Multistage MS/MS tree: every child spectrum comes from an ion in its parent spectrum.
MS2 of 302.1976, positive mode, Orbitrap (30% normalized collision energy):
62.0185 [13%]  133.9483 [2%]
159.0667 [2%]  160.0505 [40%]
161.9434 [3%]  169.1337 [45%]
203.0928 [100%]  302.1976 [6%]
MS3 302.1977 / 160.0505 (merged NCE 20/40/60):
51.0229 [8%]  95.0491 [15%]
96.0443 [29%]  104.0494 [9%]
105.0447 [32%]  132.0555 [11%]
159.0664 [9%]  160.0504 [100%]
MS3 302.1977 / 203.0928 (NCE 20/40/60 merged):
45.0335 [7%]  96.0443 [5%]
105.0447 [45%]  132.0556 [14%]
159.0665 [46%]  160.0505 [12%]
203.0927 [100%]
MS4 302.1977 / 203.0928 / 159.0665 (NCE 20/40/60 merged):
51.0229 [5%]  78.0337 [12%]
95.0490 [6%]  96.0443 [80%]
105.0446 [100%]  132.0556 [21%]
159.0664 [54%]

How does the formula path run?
C16H24N5O+, minus C8H18N2 gives C8H6N3O+
C16H24N5O+, minus C6H13N gives C10H11N4O+, minus C2H4O gives C8H7N4+
{"adduct": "[M+H]+", "formula": "C16H23N5O", "smiles": "CC1CCCN(CCNC(=O)c2c(N)nn3ccccc23)C1"}
